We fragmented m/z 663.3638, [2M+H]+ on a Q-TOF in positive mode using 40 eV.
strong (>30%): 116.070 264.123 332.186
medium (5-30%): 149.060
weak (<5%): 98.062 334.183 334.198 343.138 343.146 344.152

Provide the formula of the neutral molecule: C19H25NO4
Peak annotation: 332.186 C19H26NO4+; 264.123 C14H18NO4+; 116.070 C5H10NO2+
2D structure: O=C(O)C1CCN(C(=O)CCc2cccc(OC3CCCC3)c2)C1
